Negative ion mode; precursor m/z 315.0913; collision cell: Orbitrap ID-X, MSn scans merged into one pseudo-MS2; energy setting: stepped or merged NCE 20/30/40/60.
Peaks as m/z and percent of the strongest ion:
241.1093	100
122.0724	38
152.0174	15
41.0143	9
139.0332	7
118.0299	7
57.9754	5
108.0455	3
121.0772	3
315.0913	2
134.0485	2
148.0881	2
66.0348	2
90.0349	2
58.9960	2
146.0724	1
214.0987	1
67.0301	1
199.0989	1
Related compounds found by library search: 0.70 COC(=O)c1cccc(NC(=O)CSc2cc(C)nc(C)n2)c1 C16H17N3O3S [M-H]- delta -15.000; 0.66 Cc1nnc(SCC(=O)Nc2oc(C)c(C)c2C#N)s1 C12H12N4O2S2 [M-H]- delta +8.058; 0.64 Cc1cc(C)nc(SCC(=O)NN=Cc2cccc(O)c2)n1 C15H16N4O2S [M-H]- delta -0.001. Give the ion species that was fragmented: [M-H]-. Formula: C15H16N4O2S. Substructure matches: amide, nitrile, thioether, furan, pyrimidine. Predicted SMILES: Cc1cc(C)nc(SCC(=O)Nc2oc(C)c(C)c2C#N)n1.
